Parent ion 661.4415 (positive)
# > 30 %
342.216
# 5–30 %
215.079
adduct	[2M+Na]+
formula	C18H29N3O2
fragments	215.079 C10H12N2NaO2+
groups	methoxy; urea; pyridine
smiles	COc1c(C)cnc(CNC(=O)N(C)C2CCCCCC2)c1C
instrument	Bruker timsTOF Pro 2
collision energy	20/40/60 eV combined
ccs	258.5
